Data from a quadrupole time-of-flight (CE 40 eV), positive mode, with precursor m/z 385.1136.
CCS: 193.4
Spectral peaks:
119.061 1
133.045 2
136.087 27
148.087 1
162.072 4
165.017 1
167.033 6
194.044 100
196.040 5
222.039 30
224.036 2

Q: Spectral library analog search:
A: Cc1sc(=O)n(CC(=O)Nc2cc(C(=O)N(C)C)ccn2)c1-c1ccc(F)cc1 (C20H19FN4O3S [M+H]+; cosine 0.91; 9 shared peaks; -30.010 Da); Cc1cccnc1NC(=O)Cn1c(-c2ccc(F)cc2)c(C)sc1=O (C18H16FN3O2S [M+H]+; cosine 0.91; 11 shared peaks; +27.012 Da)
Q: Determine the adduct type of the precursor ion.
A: [M+H]+
Q: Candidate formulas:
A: C19H17FN4O2S (+1.8 ppm), C20H26Cl2OS (-4.7 ppm), C13H22ClFN4O4S (+7.5 ppm); 163 CHNOPSFCl formulas within 10 ppm
Q: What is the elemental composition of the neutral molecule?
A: C19H17FN4O2S
Q: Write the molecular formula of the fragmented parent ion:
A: C19H18FN4O2S+
Q: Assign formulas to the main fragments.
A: 222.039 C11H9FNOS+; 194.044 C10H9FNS+; 136.087 C7H10N3+
Q: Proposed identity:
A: N-(6-cyclopropylpyridazin-3-yl)-2-[4-(4-fluorophenyl)-5-methyl-2-oxo-2,3-dihydro-1,3-thiazol-3-yl]acetamide
Q: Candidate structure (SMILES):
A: Cc1sc(=O)n(CC(=O)Nc2ccc(C3CC3)nn2)c1-c1ccc(F)cc1
